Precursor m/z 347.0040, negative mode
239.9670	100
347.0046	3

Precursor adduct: [M-H]-. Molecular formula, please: C15H13BrN2O3. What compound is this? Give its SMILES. O=C(NCc1ccc(O)nc1)C1Cc2cc(Br)ccc2O1. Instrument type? Bruker timsTOF Pro 2. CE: 20 eV. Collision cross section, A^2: 186.7.
